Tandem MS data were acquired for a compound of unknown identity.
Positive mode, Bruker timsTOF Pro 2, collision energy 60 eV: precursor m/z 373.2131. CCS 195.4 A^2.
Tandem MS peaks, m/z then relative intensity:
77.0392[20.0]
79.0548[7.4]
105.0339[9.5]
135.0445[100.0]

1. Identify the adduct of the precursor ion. [M+H]+
2. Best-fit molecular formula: C21H28N2O4
3. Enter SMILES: CN1CCC(C(=O)N(Cc2ccc3c(c2)OCO3)C2CCCCC2)CC1=O
